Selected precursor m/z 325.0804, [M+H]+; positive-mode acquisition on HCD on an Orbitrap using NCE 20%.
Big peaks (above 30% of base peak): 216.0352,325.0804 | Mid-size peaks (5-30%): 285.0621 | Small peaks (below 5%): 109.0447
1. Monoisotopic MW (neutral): 324.0733
2. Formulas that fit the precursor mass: C9H17Cl2F3N4O (-0.1 ppm), C18H13FN2OS (-0.4 ppm), C12H12F4N2O4 (-0.6 ppm), C15H14F2N2O2S (-4.0 ppm); 45 CHNOPSFCl formulas within 5 ppm
3. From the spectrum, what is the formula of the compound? C18H13FN2OS
4. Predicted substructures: nitrile, thioether, benzene ring, pyridine, aryl fluoride
5. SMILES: c1cc(F)ccc1COc1cccc2c(SCC#N)nccc12
